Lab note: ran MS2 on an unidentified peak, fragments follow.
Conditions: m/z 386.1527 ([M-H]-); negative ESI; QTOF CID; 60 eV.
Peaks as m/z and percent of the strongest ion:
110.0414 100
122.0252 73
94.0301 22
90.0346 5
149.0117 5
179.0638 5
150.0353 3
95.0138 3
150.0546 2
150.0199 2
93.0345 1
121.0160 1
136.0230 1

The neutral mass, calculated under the [M-H]- assumption, is 386.1527 + 1.0073 = 387.1600 Da.
97 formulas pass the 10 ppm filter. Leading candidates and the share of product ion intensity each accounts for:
C13H22FN9O2S -0.4 ppm, 98%
C11H24F2N7O4P +1.1 ppm, 99%
C20H22FN3O4 +1.4 ppm, 100%
C17H23F2N3O5 -1.6 ppm, 98%
Fragments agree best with C20H22FN3O4, which has 11 rings plus double bonds and a +1.4 ppm error.
Sub-formulas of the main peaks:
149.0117 C7H3NO3-, loss of C13H18FN2O
122.0252 C6H4NO2-, loss of C14H17FN2O2
110.0414 C6H5FN-, loss of C14H16N2O4
94.0301 C5H4NO-, loss of C15H17FN2O3
90.0346 C6H4N-, loss of C14H17FN2O4
Bond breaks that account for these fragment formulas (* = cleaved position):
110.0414 *Nc1ccc(F)cc1
90.0346 *Nc1ccc(*)cc1
Everything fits c12ccc(NC(=O)CN(CC)CC(=O)Nc3ccc(F)cc3)cc1OCCO2, a C20H22FN3O4 molecule.
